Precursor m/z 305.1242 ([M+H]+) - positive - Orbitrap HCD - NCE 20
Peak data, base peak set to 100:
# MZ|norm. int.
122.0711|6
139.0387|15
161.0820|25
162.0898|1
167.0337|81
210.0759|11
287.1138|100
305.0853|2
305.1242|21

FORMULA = C14H16N4O4
SMILES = Cc1cc(=O)c(OCC(=O)NCCNc2ncccn2)co1
